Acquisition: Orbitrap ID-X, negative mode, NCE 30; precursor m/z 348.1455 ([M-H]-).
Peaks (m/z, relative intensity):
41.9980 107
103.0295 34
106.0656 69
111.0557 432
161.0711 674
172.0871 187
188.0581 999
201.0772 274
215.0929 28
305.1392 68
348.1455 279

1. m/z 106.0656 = C7H8N-
2. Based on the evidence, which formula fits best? C19H19N5O2
3. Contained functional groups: amide, benzene ring, pyridine
4. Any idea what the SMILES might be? Cc1ccccc1NC(=O)Cn1nc(-c2cccnc2)n(C2CC2)c1=O
